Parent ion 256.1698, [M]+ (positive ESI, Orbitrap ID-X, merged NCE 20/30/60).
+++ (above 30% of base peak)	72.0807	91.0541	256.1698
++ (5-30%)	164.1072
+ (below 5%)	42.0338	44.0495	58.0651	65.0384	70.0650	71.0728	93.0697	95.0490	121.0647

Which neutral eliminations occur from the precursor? C7H8 (toluene) to 164.1072
Which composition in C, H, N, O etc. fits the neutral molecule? C17H22NO+
What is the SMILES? C[N+](C)(CCOc1ccccc1)Cc1ccccc1
Structure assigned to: Bephenium
